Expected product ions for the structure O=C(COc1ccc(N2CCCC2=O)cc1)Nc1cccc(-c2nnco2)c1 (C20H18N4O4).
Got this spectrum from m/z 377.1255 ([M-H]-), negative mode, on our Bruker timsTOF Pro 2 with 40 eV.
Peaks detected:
    107.0379;3.3
    118.0302;9.5
    161.0360;4.1
    176.0718;100.0
    276.1144;39.8
    319.1196;6.2
